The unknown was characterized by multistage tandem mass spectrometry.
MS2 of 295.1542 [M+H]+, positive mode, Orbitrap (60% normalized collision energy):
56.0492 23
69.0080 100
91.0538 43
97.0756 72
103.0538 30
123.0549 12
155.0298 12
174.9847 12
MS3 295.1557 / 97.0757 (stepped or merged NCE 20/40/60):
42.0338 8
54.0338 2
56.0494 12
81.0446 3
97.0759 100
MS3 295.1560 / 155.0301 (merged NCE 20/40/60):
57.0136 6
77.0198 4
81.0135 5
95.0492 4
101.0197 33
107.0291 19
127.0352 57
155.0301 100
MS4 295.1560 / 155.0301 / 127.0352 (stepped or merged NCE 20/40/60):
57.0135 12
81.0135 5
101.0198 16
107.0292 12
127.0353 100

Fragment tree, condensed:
C17H19N4O+, minus C12H10N2O gives C5H9N2+
Question: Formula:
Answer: C17H18N4O
Question: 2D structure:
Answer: Cc1cnn(C)c1-c1nc(C2(c3ccccc3)CCC2)no1
Question: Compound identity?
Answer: 5-(1,4-dimethyl-1H-pyrazol-5-yl)-3-(1-phenylcyclobutyl)-1,2,4-oxadiazole
